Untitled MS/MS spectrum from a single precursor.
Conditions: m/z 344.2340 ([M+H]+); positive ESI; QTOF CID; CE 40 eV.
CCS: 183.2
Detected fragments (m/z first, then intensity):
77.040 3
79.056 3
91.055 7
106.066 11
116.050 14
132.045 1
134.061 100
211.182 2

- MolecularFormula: C20H29N3O2
- What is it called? 2-cyclopentyl-N-{1-[2-(methylamino)benzoyl]piperidin-4-yl}acetamide
- SMILES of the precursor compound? C1CCCC1CC(=O)NC1CCN(C(=O)c2ccccc2NC)CC1
